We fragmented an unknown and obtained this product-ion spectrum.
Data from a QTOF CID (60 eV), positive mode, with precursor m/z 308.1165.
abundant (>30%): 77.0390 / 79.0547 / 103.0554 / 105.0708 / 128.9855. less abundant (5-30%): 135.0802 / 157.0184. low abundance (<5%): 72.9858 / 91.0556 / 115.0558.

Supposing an [M+H]+ ion, M works out to 308.1165 - 1.0073 = 307.1092 Da.
41 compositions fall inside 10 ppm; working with C15H18ClN3O2 (+1.5 ppm; RDBE 8).
Top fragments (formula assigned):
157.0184 C6H6ClN2O+, loss of C9H13NO
135.0802 C9H11O+, loss of C6H8ClN3O
128.9855 C4H2ClN2O+, loss of C11H17NO
105.0708 C8H9+, loss of C7H10ClN3O2
103.0554 C8H7+, loss of C7H12ClN3O2
91.0556 C7H7+, loss of C8H12ClN3O2; benzyl/tropylium
79.0547 C6H7+, loss of C9H12ClN3O2
77.0390 C6H5+, loss of C9H14ClN3O2; phenyl
Pretty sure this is 4-chloro-1-ethyl-N-[(3-methoxy-2-methylphenyl)methyl]-1H-pyrazole-5-carboxamide, C15H18ClN3O2, SMILES CCn1ncc(Cl)c1C(=O)NCc1cccc(OC)c1C.
